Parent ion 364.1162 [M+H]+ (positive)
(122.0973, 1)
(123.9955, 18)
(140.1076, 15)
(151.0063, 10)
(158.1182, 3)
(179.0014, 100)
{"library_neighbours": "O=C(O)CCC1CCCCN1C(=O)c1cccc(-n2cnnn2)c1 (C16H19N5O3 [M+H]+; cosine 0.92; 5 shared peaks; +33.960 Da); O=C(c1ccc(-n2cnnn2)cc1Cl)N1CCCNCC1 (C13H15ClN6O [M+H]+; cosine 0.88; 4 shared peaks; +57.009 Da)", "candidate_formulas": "C15H18N5O4P (-2.0 ppm), C12H24F2NO5PS (+2.3 ppm), C16H18ClN5O3 (-2.5 ppm); 102 CHNOPSFCl formulas within 10 ppm", "formula": "C16H18ClN5O3", "rdbe": "10", "smiles": "O=C(O)CCC1CCCCN1C(=O)c1ccc(-n2cnnn2)cc1Cl", "instrument": "Bruker timsTOF Pro 2", "collision_energy": "40 eV", "ccs": "185.2"}
